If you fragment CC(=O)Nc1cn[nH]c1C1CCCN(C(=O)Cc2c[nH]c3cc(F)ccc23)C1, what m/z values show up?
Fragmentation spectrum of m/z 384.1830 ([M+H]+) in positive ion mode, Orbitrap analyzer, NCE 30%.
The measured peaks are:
M/Z,intensity %,annotation
148.0558,11,C9H7FN+
167.1294,10,C8H15N4+
176.0508,34,C10H7FNO+
191.1293,7,C10H15N4+
209.1400,100,C10H17N4O+
306.1617,5,
342.1727,11,C18H21FN5O+
384.1831,4,C20H23FN5O2+
